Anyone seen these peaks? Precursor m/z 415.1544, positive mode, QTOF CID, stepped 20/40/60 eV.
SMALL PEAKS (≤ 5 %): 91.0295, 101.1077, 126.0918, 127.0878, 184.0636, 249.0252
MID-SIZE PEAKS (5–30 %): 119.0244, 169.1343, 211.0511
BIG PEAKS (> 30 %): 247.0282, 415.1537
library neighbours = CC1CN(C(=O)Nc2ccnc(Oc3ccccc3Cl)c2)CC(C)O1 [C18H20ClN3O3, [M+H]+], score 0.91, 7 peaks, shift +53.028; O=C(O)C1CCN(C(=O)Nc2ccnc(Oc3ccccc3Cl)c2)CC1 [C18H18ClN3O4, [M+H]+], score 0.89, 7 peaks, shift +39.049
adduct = [M+H]+
candidate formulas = C13H25Cl2FN8O2 (+2.3 ppm), C21H23ClN4O3 (+3.0 ppm), C13H28Cl2N8OS (-3.0 ppm), C16H24Cl2N8O (+5.1 ppm), C20H27ClO7 (+6.3 ppm); 179 CHNOPSFCl formulas within 10 ppm
formula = C21H23ClN4O3
precursor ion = C21H24ClN4O3+
fragments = 211.0511 C12H7N2O2+, 169.1343 C9H17N2O+, 119.0244 C6H3N2O+, 101.1077 C5H13N2+
groups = amide, urea, benzene ring, pyridine, aryl chloride
smiles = O=C(Nc1ccnc(Oc2ccccc2Cl)c1)N1CCCN(C(=O)C2CC2)CC1
name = N-[2-(2-chlorophenoxy)pyridin-4-yl]-4-cyclopropanecarbonyl-1,4-diazepane-1-carboxamide
